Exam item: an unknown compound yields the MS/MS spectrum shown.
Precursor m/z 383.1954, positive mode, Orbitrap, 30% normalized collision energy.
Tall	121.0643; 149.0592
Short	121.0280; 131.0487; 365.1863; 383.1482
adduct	[M+H]+
neutral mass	382.1893
precursor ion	C22H27N2O4+
fragments	149.0592 C9H9O2+, 131.0487 C9H7O+, 121.0643 C8H9O+
formula	C22H26N2O4
rdbe	11
groups	amide, lactam, benzene ring
smiles	CCOc1ccc(N2CC(CNC(=O)c3ccccc3OCC)CC2=O)cc1
